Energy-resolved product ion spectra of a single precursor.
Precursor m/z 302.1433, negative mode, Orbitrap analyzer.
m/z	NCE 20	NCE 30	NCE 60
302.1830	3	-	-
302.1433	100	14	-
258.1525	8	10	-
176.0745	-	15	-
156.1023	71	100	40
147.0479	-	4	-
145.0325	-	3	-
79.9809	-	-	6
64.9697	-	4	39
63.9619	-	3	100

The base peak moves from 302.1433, C14H24NO4S-, at the lowest energy to 63.9619, O2S-, at the highest.
Q: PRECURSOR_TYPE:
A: [M-H]-
Q: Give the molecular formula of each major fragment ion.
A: 258.1525 C13H24NO2S-; 176.0745 C7H14NO2S-; 156.1023 C8H14NO2-; 64.9697 HO2S-; 63.9619 O2S-
Q: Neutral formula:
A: C14H25NO4S
Q: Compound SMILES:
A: O=C(O)CCC1CCCN(S(=O)(=O)CCC2CCC2)C1
